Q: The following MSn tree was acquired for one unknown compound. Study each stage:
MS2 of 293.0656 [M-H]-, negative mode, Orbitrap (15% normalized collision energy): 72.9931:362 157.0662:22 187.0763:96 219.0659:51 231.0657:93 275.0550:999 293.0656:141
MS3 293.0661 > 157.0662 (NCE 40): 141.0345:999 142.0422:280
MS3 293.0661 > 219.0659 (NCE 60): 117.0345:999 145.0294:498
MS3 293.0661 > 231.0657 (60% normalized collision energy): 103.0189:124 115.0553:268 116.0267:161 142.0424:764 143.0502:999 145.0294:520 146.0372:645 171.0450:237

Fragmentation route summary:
C14H13O7- -(C2H2O3)-> C12H11O4-
C14H13O7- -(CH2O3)-> C13H11O4-
Question: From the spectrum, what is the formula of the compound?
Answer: C14H14O7
Question: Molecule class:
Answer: Phenylpropanoids and polyketides > Isocoumarins and derivatives
Question: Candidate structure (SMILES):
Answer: O(C)c1cc(OC)c2c(=O)oc(CC(O)C(=O)O)cc2c1
